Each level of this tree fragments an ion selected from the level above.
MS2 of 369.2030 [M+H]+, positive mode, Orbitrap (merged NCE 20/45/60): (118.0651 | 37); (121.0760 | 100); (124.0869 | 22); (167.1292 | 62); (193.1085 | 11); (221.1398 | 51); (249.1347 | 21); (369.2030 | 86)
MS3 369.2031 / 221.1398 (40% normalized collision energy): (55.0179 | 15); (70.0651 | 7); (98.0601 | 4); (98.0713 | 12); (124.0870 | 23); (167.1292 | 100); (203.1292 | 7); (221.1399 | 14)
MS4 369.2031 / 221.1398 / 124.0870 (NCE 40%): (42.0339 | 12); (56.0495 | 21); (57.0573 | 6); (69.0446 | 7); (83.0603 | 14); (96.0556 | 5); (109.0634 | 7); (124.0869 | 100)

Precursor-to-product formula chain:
C19H25N6O2+, minus C8H8N2O gives C11H17N4O+, minus C5H7NO gives C6H10N3+
1. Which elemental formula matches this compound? C19H24N6O2
2. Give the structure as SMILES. CN1C(=O)CC(C(=O)N2CCN(c3nccn3C)CC2)C1c1cccnc1
